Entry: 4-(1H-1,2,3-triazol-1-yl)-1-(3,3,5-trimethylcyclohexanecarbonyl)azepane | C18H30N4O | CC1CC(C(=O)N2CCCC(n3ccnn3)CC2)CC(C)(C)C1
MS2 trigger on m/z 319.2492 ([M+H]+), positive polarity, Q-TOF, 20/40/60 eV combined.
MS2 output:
strong (>30%): 98.0973 250.2176 319.2495
medium (5-30%): 125.1334 167.1301
weak (<5%): 69.0705 83.0862
Ion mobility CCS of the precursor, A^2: 175.3
